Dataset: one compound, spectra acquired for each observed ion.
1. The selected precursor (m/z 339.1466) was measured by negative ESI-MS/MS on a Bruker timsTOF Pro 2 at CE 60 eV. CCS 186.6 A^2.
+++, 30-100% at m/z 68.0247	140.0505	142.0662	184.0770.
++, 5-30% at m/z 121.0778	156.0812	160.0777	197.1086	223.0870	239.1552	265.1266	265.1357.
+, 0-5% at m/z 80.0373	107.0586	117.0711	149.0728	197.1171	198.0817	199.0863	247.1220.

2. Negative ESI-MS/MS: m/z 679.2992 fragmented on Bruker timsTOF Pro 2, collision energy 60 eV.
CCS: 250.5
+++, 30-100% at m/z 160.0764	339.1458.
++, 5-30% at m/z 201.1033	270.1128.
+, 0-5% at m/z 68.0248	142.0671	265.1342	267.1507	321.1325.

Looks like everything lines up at 340.1539 from 339.1466 as [M-H]-, 340.1532 from 679.2992 as [2M-H]- neutral.
Q: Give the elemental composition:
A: C18H20N4O3
Q: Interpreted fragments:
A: from the [2M-H]- precursor, 339.1458 C18H19N4O3-, 270.1128 C16H16NO3-, 160.0764 C10H10NO-
Q: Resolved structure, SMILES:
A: O=C(NC1CC(C(=O)O)CC1n1ccnn1)c1ccc2c(c1)CCC2
